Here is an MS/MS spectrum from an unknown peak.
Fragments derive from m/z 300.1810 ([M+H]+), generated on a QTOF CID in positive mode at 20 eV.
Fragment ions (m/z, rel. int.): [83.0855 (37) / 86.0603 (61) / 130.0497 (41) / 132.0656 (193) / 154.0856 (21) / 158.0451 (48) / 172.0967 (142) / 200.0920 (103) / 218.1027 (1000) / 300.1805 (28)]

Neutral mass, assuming [M+H]+: 300.1810 - 1.0073 = 299.1737 Da.
17 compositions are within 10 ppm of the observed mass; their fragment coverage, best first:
C15H25NO5 +1.5 ppm, 99%
C13H27F2NO2S +2.2 ppm, 87%
C8H25N7O3S -0.8 ppm, 85%
Under C15H25NO5, m/z 132.0656 reads as C5H10NO3+; under C13H27F2NO2S it has no valid formula.
Taking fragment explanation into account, C15H25NO5 ranks highest (+1.5 ppm; RDBE 4).
Fragment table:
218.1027 C9H16NO5+, loss of C6H10
200.0920 C9H14NO4+, loss of C6H12O
172.0967 C8H14NO3+, loss of C7H12O2
158.0451 C6H8NO4+, loss of C9H18O
132.0656 C5H10NO3+, loss of C10H16O2
130.0497 C5H8NO3+, loss of C10H18O2
86.0603 C4H8NO+, loss of C11H18O4
Structural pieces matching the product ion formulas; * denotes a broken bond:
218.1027 *OC(CC)C(=O)N1CCOC(C(=O)O)C1
200.0920 *C(CC)C(=O)N1CCOC(C(=O)O)C1
172.0967 *OC(CC)C(=O)N1CCOC(*)C1
158.0451 *C(=O)N1CCOC(C(=O)O)C1
Assigned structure CCC(OC1CCCCC1)C(=O)N1CCOC(C(=O)O)C1; molecular formula C15H25NO5.
